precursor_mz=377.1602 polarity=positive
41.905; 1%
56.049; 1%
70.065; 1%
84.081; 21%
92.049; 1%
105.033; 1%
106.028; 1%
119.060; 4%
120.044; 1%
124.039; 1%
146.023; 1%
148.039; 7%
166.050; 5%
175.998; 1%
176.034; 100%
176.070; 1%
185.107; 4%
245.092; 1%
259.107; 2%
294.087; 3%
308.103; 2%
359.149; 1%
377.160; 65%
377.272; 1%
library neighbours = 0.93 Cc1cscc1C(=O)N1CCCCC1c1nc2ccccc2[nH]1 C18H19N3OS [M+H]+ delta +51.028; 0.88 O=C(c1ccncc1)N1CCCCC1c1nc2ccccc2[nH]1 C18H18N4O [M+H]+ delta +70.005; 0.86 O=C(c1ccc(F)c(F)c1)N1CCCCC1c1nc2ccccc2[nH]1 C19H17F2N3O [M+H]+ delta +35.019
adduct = [M+H]+
neutral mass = 376.1535
formula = C21H20N4O3
precursor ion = C21H21N4O3+
diagnostic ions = 84.081 = tetrahydropyridinium (piperidine type)
rdbe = 14
smiles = O=C1COc2ccc(C(=O)N3CCCCC3c3nc4ccccc4[nH]3)cc2N1
instrument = Orbitrap ID-X
collision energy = stepped or merged NCE 20/30/60
